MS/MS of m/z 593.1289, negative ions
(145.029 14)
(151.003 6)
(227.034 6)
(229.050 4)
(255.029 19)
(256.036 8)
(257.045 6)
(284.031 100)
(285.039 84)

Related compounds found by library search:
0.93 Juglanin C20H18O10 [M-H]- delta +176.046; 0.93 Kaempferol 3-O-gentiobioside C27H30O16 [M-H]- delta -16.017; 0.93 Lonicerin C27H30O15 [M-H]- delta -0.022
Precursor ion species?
[M-H]-
Give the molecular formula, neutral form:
C30H26O13
Parent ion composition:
C30H25O13-
Annotate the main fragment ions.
285.039 C15H9O6-, 284.031 C15H8O6-, 256.036 C14H8O5-, 255.029 C14H7O5-, 145.029 C9H5O2-
Which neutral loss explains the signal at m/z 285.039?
C15H16O7
Anything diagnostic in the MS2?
151.003 = flavonoid A-ring RDA ion (1,3A-)
What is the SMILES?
O=C(C=Cc1ccc(O)cc1)OCC1OC(Oc2c(-c3ccc(O)cc3)oc3cc(O)cc(O)c3c2=O)C(O)C(O)C1O
Any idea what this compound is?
Tiliroside
Name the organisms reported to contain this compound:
Quercus ilex, Phlomoides spectabilis, Pteridium aquilinum and others
Which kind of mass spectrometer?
Orbitrap ID-X
Which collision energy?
45% (normalized)
